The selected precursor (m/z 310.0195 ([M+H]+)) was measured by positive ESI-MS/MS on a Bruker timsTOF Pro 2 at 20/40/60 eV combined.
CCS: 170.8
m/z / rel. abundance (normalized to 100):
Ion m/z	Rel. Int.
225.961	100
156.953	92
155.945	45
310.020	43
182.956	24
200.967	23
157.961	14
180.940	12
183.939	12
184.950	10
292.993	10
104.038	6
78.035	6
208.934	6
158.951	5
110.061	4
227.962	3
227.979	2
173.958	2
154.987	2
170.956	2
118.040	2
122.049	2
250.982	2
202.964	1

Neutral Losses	H3N (ammonia) to 292.993
Formula	C12H12BrN3O2
Smiles	Brc1cncc(-c2nc(C3CCOCC3)no2)c1
